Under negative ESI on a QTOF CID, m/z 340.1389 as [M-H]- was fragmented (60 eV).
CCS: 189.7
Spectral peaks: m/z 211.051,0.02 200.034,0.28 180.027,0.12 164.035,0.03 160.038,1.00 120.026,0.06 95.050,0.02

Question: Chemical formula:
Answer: C15H18F3N5O
Question: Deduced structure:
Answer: Cc1nnc(CN(C)CC(=O)Nc2cccc(C(F)(F)F)c2)n1C
